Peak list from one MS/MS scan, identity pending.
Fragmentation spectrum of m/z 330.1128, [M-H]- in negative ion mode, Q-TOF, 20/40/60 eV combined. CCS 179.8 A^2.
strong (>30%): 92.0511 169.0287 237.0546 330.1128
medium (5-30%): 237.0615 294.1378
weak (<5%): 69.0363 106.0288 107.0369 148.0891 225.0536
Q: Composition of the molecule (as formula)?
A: C16H18ClN5O
Q: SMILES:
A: c1(Cl)c(N)ncnc1N1CCCC(C(=O)Nc2ccccc2)C1
